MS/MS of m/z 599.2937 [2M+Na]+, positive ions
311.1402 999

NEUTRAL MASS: 288.1508
FORMULA: C13H24N2O3S
RDBE: 3
INSTRUMENT: Bruker timsTOF Pro 2
COLLISION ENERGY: 40 eV
CCS: 241.5
